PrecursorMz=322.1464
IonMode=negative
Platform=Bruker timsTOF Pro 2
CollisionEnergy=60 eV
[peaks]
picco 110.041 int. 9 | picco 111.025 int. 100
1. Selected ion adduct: [M-H]-
2. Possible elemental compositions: C17H22FNO4 (+1.2 ppm), C12H26ClN5OS (-3.0 ppm), C14H22N5O2P (+7.9 ppm), C15H30ClNS2 (+8.8 ppm); 31 CHNOPSFCl formulas within 10 ppm
3. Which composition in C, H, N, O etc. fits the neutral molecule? C17H22FNO4
4. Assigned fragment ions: 111.025 C6H4FO-
5. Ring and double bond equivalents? 7
6. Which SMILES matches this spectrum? CC(C)(Oc1ccc(F)cc1)C(=O)NC1CCC(C(=O)O)CC1
